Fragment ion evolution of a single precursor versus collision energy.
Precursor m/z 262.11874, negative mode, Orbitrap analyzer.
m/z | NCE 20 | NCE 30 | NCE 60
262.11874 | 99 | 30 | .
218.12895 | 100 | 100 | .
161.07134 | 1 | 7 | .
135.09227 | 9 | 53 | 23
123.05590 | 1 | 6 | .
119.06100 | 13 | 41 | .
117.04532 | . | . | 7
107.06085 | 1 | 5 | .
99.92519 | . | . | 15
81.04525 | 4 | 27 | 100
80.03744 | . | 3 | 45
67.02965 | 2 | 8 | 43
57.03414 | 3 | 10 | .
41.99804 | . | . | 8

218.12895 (C12H16N3O-) is most intense at low collision energy but is overtaken by 81.04525 (C4H5N2-) at high collision energy.
{"adduct": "[M-H]-", "formula": "C13H17N3O3", "smiles": "Cn1cncc1C1C(C(=O)O)CCC(=O)N1C1CC1", "name": "rac-(2R,3R)-1-cyclopropyl-2-(1-methyl-1H-imidazol-5-yl)-6-oxopiperidine-3-carboxylic acid"}
